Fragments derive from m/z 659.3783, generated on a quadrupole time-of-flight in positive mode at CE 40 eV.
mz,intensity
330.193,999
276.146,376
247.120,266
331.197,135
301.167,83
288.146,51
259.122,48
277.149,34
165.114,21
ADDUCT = [2M+H]+
NEUTRAL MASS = 329.1852
FORMULA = C17H23N5O2
GROUPS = amide, lactam, piperazine, pyrimidine
SMILES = O=C1CC(C(=O)N2CCN(c3ncccn3)CC2)CN1CC1CC1
NAME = 1-(cyclopropylmethyl)-4-[4-(pyrimidin-2-yl)piperazine-1-carbonyl]pyrrolidin-2-one
